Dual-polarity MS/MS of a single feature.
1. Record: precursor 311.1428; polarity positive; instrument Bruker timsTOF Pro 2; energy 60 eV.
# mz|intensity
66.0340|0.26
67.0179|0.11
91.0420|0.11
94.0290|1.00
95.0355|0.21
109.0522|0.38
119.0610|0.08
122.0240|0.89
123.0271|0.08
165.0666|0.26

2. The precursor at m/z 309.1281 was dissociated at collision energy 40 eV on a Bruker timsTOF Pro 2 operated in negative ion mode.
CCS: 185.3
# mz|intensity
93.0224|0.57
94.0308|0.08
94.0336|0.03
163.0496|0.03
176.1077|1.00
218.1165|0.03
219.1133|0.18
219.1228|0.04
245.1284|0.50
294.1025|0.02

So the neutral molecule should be 310.1355 from 311.1428 as [M+H]+, 310.1354 from 309.1281 as [M-H]-.
Molecular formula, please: C15H22N2O3S. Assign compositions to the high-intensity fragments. from the [M-H]- precursor, 245.1284 C14H17N2O2-, 219.1133 C12H15N2O2-, 176.1077 C11H14NO-, 94.0308 C5H4NO-, 93.0224 C5H3NO-. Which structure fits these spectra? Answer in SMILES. C1CCCC(Oc2cc(C(=O)NCCS(C)=O)ccn2)C1.
